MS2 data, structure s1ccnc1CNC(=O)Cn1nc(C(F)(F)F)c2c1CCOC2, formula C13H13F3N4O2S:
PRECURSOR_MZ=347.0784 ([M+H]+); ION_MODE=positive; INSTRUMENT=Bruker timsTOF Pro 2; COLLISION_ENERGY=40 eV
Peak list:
(86.006, 3%) "C3H4NS+"
(98.006, 100%) "C4H4NS+"
(113.018, 12%)
(115.033, 8%) "C4H7N2S+"
(127.034, 4%)
(148.037, 7%)
(155.028, 19%) "C6H7N2OS+"
(155.042, 2%) "C7H5F2N2+"
(158.041, 2%) "C7H6F2NO+"
(167.042, 4%) "C8H5F2N2+"
(175.049, 88%) "C7H6F3N2+"
(177.065, 3%) "C9H9N2O2+"
(183.038, 9%)
(185.053, 2%)
(187.048, 12%) "C8H6F3N2+"
(195.037, 5%) "C9H5F2N2O+"
(203.044, 34%) "C8H6F3N2O+"
(205.059, 53%) "C8H8F3N2O+"
(213.048, 53%)
(233.054, 19%) "C9H8F3N2O2+"
